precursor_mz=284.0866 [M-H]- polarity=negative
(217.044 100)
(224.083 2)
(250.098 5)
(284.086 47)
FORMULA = C15H15N3OS
PRECURSOR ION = C15H14N3OS-
FRAGMENTS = 217.044 C11H9N2OS-
GROUPS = nitrile, thioether, benzene ring, pyrimidine
SMILES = Cc1c(-c2ccccc2)[nH]c(SCCCC#N)nc1=O
INSTRUMENT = Bruker timsTOF Pro 2
COLLISION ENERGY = 20 eV
CCS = 171.5
